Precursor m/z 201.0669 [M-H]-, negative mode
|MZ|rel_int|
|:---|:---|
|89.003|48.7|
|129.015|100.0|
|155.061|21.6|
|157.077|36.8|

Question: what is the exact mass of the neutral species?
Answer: 202.0742
Question: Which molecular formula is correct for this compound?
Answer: C11H10N2O2
Question: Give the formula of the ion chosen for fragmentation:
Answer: C11H9N2O2-
Question: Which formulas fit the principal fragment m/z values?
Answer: 157.077 C10H9N2-; 155.061 C10H7N2-
Question: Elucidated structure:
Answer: O=C(O)c1ccc2nc(C3CC3)cn2c1
Question: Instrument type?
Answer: Orbitrap ID-X
Question: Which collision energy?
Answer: 60% (normalized)
